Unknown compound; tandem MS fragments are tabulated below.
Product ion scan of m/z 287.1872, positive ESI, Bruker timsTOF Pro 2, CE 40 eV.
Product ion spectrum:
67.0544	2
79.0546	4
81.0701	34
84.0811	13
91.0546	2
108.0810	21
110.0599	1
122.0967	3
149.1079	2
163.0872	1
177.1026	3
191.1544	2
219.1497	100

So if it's [M+H]+, the molecule itself is 287.1872 - 1.0073 = 286.1799 Da.
Within 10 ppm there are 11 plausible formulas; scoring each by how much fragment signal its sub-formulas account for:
C16H22N4O +2.0 ppm, 100%
C13H23FN4O2 -2.0 ppm, 44%
C14H27N2O2P -3.8 ppm, 44%
C9H19FN10 +7.4 ppm, 44%
C13H26N4OS -9.8 ppm, 44%
Best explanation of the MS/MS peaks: C16H22N4O (+2.0 ppm, RDBE 8).
Candidate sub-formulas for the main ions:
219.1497 C13H19N2O+, loss of C3H4N2
108.0810 C7H10N+, loss of C9H13N3O
84.0811 C5H10N+, loss of C11H13N3O
81.0701 C6H9+, loss of C10H14N4O
79.0546 C6H7+, loss of C10H16N4O
Fragment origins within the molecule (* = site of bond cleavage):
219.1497 *CC1CCCN1C(=O)C1(C#N)CCCCC1
108.0810 *C1(C#N)CCCCC1
84.0811 *CC1CCCN1*
81.0701 *C1(*)CCCCC1
ID: N#CC1(C(=O)N2CCCC2Cn2cccn2)CCCCC1  FORMULA: C16H22N4O
